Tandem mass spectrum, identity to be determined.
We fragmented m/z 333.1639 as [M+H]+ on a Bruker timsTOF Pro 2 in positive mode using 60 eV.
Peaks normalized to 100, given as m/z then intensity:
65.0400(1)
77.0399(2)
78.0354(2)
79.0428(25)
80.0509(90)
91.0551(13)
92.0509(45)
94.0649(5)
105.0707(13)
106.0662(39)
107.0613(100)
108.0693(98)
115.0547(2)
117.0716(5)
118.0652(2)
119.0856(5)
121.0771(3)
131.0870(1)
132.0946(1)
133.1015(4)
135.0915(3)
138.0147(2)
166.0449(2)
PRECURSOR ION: C18H25N2O2S+
FORMULA: C18H24N2O2S
RDBE: 8
GROUPS: secondary amine; benzene ring; pyridine
SMILES: CC(C)(C)c1ccc(S(=O)(=O)CCNCc2ccncc2)cc1
NAME: [2-(4-tert-butylbenzenesulfonyl)ethyl][(pyridin-4-yl)methyl]amine
